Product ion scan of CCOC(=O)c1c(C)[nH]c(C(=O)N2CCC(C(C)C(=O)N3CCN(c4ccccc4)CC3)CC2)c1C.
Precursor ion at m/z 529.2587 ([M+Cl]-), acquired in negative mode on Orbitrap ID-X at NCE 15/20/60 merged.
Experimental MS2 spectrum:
strong (>30%): 235.109 493.282 529.258
medium (5-30%): 118.067 159.043 161.109 163.088 209.094 331.167
